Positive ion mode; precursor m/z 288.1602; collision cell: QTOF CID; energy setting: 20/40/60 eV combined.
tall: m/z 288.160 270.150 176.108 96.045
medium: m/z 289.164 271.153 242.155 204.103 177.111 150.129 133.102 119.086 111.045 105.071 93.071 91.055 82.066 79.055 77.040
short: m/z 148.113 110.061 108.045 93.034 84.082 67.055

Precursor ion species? [M+H]+
Formula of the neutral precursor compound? C17H21NO3
SMILES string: CC12CN(C(=O)C3(C(=O)O)CC=CC3)CC1C1C=CC2C1
